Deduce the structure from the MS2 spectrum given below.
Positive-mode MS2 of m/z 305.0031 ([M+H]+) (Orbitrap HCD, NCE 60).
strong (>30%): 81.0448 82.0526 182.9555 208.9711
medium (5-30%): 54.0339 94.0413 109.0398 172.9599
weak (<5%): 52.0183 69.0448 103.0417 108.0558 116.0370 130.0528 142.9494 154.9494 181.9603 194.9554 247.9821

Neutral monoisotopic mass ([M+H]+): 305.0031 - 1.0073 = 303.9958 Da
The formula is C12H9BrN4O (-0.5 ppm, RDBE 10).
Which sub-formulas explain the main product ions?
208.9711 C8H6BrN2+, loss of C4H4N2O
82.0526 C4H6N2+, loss of C8H4BrN2O
81.0448 C4H5N2+, loss of C8H5BrN2O
Parts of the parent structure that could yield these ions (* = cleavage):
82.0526 *Cn1ccnc1
81.0448 *Cn1ccnc1
Formula C12H9BrN4O - structure Brc1cccc(-c2noc(Cn3ccnc3)n2)c1.
